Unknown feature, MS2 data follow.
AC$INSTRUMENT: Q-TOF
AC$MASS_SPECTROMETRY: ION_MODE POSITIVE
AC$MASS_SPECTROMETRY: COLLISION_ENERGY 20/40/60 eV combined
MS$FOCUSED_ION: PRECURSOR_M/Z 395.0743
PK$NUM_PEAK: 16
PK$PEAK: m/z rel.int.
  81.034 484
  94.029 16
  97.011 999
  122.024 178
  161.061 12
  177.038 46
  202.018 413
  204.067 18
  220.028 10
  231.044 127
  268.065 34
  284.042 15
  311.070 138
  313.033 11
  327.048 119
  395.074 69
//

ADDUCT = [M+H]+
PRECURSOR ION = C17H19N2O5S2+
FRAGMENTS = 202.018 C7H8NO4S+, 97.011 C5H5S+, 81.034 C5H5O+
FORMULA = C17H18N2O5S2
RDBE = 10
SMILES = CS(=O)(=O)NCc1ccc(C(=O)N(Cc2ccco2)Cc2cccs2)o1
